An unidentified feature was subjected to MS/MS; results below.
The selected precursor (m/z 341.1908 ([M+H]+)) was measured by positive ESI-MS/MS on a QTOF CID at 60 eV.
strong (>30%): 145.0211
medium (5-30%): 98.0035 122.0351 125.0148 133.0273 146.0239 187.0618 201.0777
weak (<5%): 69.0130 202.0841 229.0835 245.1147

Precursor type [M+H]+; M(neutral) = 341.1908 - 1.0073 = 340.1835 Da.
Candidate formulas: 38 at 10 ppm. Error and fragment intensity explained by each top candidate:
C13H27F2N4O2P -1.3 ppm, 61%
C17H26ClFN4 +1.5 ppm, 76%
C15H22F2N6O +3.6 ppm, 82%
C12H29ClN6OS +6.8 ppm, 57%
We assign C15H22F2N6O, which fits the MS/MS peaks best (+3.6 ppm; RDBE = 7).
Fragment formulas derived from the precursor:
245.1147 C11H13N6O+, loss of C4H10F2
229.0835 C10H9N6O+, loss of C5H14F2
145.0211 C5H3F2N2O+, loss of C10H20N4
125.0148 C5H2FN2O+, loss of C10H21FN4
Observed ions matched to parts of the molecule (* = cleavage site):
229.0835 *c1c(C(=O)Nc2nc(C(C)C)nn2C)cnn1*
145.0211 *C(=O)c1cnn(*)c1C(F)F
Pretty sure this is CC(C)Cn1ncc(C(=O)Nc2nc(C(C)C)nn2C)c1C(F)F - formula checks out as C15H22F2N6O.
Caveat: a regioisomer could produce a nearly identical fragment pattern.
